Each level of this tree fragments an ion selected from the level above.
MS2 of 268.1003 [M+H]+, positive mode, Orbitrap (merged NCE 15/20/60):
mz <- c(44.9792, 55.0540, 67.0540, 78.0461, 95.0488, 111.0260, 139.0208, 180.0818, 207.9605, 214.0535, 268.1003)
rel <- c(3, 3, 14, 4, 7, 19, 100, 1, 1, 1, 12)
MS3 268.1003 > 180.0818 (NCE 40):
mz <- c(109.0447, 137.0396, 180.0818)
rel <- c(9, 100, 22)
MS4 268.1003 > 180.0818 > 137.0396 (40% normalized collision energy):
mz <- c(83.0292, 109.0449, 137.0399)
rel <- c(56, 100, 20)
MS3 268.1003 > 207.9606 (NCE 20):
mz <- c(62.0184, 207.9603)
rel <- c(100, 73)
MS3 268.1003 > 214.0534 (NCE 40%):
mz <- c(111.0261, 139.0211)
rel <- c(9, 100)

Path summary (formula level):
C13H18NO3S+ -(C4H6)-> C9H12NO3S+
1. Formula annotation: C13H17NO3S
2. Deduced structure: Cc1cc(C(=O)N(CC(=O)O)CC2CC2)c(C)s1
3. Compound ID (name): 2-[N-(cyclopropylmethyl)-1-(2,5-dimethylthiophen-3-yl)formamido]acetic acid
